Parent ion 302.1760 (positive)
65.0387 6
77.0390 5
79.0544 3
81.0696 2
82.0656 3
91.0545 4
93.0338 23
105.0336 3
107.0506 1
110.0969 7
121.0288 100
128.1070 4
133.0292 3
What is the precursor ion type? [M+H]+. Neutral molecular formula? C18H23NO3. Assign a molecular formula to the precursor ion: C18H24NO3+. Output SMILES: O=C(c1ccccc1OCC1CC1)N1CCC2(CCOC2)C1. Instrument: Bruker timsTOF Pro 2. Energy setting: 60 eV. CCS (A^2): 173.3.
